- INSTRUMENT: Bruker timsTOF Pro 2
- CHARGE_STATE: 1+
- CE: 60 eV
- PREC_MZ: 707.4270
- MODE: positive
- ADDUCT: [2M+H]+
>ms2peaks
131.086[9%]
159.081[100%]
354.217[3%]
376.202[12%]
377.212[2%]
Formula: C21H27N3O2
Fragments: 159.081 C11H11O+; 131.086 C10H11+
Smiles: CC(C)c1nc(C2CCCN(C(=O)c3cccc4c3CCCC4)C2)no1
